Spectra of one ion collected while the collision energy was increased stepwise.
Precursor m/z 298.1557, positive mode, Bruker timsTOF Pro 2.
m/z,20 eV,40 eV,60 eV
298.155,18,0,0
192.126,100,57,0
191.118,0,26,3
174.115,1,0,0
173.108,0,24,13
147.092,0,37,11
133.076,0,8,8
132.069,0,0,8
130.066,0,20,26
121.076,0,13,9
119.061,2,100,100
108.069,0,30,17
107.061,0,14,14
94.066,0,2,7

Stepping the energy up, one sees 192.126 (C11H16N2O+) lose its lead to 119.061 (C7H7N2+).
What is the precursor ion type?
[M+H]+
Assign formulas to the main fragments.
192.126 C11H16N2O+; 191.118 C11H15N2O+; 173.108 C11H13N2+; 147.092 C9H11N2+; 130.066 C9H8N+; 121.076 C7H9N2+; 119.061 C7H7N2+; 108.069 C6H8N2+
Give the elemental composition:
C17H19N3O2
SMILES:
c1ccc(N2CCC(O)CC2)c(NCc2ccc(C#N)o2)c1
